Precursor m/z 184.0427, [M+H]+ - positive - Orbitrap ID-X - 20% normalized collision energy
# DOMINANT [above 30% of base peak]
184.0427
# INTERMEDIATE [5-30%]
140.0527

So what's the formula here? C8H9NO2S. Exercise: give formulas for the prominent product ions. 140.0527 C7H10NS+. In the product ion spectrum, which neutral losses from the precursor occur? CO2 (carbon dioxide) to 140.0527. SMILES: Cc1nc(C2CC2)sc1C(=O)O. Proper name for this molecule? 2-cyclopropyl-4-methyl-1,3-thiazole-5-carboxylic acid.
